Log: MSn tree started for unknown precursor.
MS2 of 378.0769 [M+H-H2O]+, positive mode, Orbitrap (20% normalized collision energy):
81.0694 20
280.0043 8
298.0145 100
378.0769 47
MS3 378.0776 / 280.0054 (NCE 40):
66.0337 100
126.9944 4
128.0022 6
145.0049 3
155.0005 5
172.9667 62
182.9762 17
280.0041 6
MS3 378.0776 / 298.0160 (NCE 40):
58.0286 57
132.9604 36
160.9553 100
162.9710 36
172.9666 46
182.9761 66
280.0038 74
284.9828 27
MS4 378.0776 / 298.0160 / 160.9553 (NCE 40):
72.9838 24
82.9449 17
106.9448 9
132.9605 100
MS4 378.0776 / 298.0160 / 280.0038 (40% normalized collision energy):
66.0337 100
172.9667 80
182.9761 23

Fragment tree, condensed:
C18H18Cl2N3O2+, minus C6H10O gives C12H8Cl2N3O+
Best-fit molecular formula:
C18H19Cl2N3O3
SMILES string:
C1CCCC1(O)CN(C)C(=O)c1ccc(Oc2cccc(Cl)c2Cl)nn1
